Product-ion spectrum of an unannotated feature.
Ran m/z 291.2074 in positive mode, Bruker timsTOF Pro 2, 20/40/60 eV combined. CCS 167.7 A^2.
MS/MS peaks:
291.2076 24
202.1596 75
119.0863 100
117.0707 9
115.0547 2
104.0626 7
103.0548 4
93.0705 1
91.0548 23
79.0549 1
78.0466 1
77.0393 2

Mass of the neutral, [M+H]+ basis: 291.2074 - 1.0073 = 290.2001 Da
Mass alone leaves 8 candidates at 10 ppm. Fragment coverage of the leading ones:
C10H26N8S 0.0 ppm, 2%
C17H26N2O2 +2.4 ppm, 100%
C15H31O3P -3.3 ppm, 0%
C16H31ClO2 -3.9 ppm, 0%
C10H23FN8O +7.7 ppm, 38%
Most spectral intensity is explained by C17H26N2O2; it sits at +2.4 ppm with RDBE 6.
Annotated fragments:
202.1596 C14H20N+, loss of C3H7NO2
119.0863 C9H11+, loss of C8H16N2O2
117.0707 C9H9+, loss of C8H18N2O2
104.0626 C8H8+, loss of C9H19N2O2
103.0548 C8H7+, loss of C9H20N2O2
91.0548 C7H7+, loss of C10H20N2O2; benzyl/tropylium
Which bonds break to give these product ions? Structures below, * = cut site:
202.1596 *C1CCN(Cc2ccc(CC)cc2)CC1
119.0863 *Cc1ccc(CC)cc1
117.0707 *Cc1ccc(CC)cc1
104.0626 *c1ccc(CC)cc1
The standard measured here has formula C17H26N2O2 and structure CCc1ccc(CN2CCC(N(C)CC(=O)O)CC2)cc1.
